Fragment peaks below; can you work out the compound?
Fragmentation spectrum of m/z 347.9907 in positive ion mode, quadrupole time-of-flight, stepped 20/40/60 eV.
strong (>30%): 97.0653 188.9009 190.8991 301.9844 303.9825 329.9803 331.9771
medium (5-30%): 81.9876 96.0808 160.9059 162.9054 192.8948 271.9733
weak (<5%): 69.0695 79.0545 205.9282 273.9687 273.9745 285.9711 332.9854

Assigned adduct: [M+H]+. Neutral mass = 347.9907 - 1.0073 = 346.9834 Da.
Allowing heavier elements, C12H14BrNO4S fits at +2.1 ppm (RDBE 6).
Product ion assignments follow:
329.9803 C12H13BrNO3S+, loss of water (H2O)
301.9844 C11H13BrNO2S+, loss of formic acid (or H2O + CO) (CH2O2)
271.9733 C10H11BrNOS+, loss of C2H4O3
188.9009 C5H2BrOS+, loss of C7H13NO3
160.9059 C4H2BrS+, loss of C8H13NO4
97.0653 C6H9O+, loss of C6H6BrNO3S
96.0808 C6H10N+, loss of C6H5BrO4S
81.9876 C4H2S+, loss of C8H13BrNO4
79.0545 C6H7+, loss of C6H8BrNO4S
Fragments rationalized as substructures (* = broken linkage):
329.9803 *C(=O)C1(CNC(=O)c2csc(Br)c2)CCOCC1
301.9844 *C1(CNC(=O)c2csc(Br)c2)CCOCC1
188.9009 *C(=O)c1csc(Br)c1
160.9059 *c1csc(Br)c1
Verdict: 4-{[(5-bromothiophen-3-yl)formamido]methyl}oxane-4-carboxylic acid, formula C12H14BrNO4S, SMILES OC(=O)C1(CNC(=O)c2csc(Br)c2)CCOCC1.
